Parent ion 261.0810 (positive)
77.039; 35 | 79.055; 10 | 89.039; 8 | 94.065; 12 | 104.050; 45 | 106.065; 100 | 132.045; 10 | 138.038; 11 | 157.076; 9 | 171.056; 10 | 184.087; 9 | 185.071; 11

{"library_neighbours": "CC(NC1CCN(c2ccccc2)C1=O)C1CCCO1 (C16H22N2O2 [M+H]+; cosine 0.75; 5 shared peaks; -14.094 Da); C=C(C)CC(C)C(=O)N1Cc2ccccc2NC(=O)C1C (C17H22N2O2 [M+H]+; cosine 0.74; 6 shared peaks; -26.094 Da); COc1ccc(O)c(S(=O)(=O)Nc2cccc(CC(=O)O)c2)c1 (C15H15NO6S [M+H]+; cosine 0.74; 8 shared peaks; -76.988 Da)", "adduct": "[M+H]+", "neutral_mass": "260.0732", "formula": "C12H12N4OS", "fragments": "138.038 C7H8NS+, 132.045 C8H6NO+, 106.065 C7H8N+, 104.050 C7H6N+, 77.039 C6H5+", "groups": "urea, benzene ring, pyrimidine", "smiles": "n1cccnc1Sc1ccc(NC(N)=O)c(C)c1", "instrument": "Bruker timsTOF Pro 2", "collision_energy": "60 eV", "ccs": "157.2"}
